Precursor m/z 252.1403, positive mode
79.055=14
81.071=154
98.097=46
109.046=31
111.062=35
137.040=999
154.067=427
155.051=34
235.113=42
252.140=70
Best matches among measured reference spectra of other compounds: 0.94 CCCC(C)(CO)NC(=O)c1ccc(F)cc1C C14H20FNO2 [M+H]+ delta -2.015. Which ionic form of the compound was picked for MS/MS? [M+H]+. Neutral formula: C14H18FNO2. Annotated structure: Cc1cc(F)ccc1C(=O)NC1(CO)CCCC1. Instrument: Bruker timsTOF Pro 2. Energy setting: 20 eV.
